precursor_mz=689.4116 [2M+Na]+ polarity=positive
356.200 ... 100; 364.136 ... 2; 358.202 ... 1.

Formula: C20H28FNO2
Instrument: Bruker timsTOF Pro 2
Collision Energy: 20 eV
Ccs: 269.7
